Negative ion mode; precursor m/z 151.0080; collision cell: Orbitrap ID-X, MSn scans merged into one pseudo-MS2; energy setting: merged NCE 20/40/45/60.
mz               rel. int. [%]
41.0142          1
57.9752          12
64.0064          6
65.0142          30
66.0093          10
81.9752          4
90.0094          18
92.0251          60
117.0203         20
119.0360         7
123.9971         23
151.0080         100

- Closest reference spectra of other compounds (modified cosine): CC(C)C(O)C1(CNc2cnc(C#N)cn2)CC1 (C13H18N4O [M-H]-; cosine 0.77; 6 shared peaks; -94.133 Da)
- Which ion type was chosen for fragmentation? [M-H]-
- What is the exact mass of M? 152.0157
- Which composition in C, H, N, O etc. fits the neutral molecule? C5H4N4S
- What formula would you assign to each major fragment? 119.0360 C5H3N4-; 117.0203 C5HN4-
- Predicted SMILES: Sc1ncnc2nc[nH]c12
- Name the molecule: mercaptopurine
